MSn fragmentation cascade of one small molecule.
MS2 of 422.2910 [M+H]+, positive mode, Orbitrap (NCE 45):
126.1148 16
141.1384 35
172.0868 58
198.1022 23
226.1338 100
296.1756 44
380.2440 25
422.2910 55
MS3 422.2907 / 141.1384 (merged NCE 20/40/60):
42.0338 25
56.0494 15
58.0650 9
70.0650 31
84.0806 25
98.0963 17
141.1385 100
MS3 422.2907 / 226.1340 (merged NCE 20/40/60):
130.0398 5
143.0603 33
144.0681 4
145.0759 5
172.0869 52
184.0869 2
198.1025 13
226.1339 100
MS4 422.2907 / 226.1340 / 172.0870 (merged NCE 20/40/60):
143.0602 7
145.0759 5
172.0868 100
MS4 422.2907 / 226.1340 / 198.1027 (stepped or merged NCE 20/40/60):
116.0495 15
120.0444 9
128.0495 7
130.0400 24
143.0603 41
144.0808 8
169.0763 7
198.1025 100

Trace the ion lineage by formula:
C25H36N5O+, minus C17H19N3O gives C8H17N2+
C25H36N5O+, minus C11H20N2O gives C14H16N3+, minus C4H6 gives C10H10N3+
C25H36N5O+, minus C11H20N2O gives C14H16N3+, minus C2H4 gives C12H12N3+
Molecular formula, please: C25H35N5O
Molecular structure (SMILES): Cc1nnc(N2CCC(OCC#CCN3CCN(C(C)C)CC3)CC2)c2ccccc12
